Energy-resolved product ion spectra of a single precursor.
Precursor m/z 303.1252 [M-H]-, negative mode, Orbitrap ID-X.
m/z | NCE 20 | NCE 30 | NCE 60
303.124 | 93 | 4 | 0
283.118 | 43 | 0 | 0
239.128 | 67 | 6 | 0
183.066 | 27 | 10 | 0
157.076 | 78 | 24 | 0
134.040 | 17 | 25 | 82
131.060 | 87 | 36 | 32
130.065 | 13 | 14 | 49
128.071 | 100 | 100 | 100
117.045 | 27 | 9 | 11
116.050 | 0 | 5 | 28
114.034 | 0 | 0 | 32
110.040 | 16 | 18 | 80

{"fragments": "283.118 C15H15N4O2-; 239.128 C14H15N4-; 183.066 C10H7N4-; 128.071 C6H10NO2-", "formula": "C15H17FN4O2", "class": "Organoheterocyclic compounds > Azoles > Triazoles", "smiles": "C1(C(=O)O)CCN(Cc2cnnn2-c2ccccc2F)CC1"}
